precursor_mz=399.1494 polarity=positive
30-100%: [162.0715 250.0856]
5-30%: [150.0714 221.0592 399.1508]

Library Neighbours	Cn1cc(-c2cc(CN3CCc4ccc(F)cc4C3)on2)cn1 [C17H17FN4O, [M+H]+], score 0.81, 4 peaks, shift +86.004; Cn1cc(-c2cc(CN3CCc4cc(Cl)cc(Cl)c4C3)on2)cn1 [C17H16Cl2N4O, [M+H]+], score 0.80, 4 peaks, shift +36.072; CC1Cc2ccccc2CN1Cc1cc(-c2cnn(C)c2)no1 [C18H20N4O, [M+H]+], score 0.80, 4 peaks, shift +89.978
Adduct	[M+H]+
Neutral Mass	398.1418
Formula	C20H19F5N2O
Fragments	250.0856 C11H12F4NO+; 221.0592 C10H9F4O+; 162.0715 C10H9FN+; 150.0714 C9H9FN+
Smiles	O(CC(F)(F)C(F)F)c1cccc(CNCCc2c[nH]c3cc(F)ccc23)c1
Name	Idalopirdine
Instrument	Orbitrap ID-X
Collision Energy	NCE 20
